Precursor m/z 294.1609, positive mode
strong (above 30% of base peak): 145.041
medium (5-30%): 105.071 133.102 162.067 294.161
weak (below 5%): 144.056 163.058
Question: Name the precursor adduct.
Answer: [M+H]+
Question: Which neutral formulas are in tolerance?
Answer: C15H20FN3O2 (-1.1 ppm), C18H19N3O (+2.8 ppm), C17H24ClNO (-3.5 ppm), C13H19F4N3 (+7.2 ppm), C11H16FN9 (+8.0 ppm); 15 CHNOPSFCl formulas within 10 ppm
Question: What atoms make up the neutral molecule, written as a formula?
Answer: C18H19N3O
Question: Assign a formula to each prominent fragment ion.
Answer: 162.067 C8H8N3O+; 145.041 C8H5N2O+; 133.102 C10H13+
Question: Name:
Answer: N-[1-(2-methylphenyl)propan-2-yl]-1H-indazole-7-carboxamide
Question: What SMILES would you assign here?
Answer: Cc1ccccc1CC(C)NC(=O)c1cccc2cn[nH]c12
Question: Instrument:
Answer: Bruker timsTOF Pro 2
Question: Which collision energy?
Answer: 20 eV
Question: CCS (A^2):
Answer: 167.4
